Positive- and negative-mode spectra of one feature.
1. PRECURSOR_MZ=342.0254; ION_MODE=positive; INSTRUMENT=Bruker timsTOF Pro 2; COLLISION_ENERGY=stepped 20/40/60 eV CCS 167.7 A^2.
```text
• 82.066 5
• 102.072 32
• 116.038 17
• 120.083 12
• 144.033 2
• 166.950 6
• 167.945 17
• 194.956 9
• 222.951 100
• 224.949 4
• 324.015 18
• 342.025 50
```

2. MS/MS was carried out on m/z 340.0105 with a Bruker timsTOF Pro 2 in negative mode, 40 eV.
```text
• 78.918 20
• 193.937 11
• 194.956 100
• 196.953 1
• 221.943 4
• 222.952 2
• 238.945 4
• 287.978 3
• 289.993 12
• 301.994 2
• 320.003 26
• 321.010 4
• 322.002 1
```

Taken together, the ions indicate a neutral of 341.0181 from 342.0254 as [M+H]+, 341.0178 from 340.0105 as [M-H]-.
{"formula": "C13H13BrFN3O2", "fragments": "from the [M+H]+ precursor, 324.015 C13H12BrFN3O+, 194.956 C7H4BrN2+, 120.083 C5H11FNO+, 102.072 C5H9FN+, 82.066 C5H8N+", "smiles": "O=C(c1n[nH]c2ccc(Br)cc12)N1CC(F)CC1CO"}
